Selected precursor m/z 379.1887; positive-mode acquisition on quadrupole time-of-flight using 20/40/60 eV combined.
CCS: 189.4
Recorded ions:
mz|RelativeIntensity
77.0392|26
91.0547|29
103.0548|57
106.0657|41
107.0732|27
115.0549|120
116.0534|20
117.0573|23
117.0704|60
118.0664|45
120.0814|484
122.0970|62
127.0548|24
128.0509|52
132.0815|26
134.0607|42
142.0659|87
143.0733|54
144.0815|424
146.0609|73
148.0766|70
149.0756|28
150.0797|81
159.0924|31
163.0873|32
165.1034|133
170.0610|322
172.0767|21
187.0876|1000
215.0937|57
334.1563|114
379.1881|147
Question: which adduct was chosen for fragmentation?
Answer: [M+H]+
Question: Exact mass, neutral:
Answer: 378.1804
Question: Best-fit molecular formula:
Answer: C20H22N6O2
Question: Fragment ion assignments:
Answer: 165.1034 C9H13N2O+, 148.0766 C9H10NO+, 146.0609 C9H8NO+, 122.0970 C8H12N+, 120.0814 C8H10N+
Question: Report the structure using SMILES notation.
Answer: CC(NC(=O)c1cccc(N(C)C)c1)c1ccc(-n2cc(C(N)=O)nn2)cc1
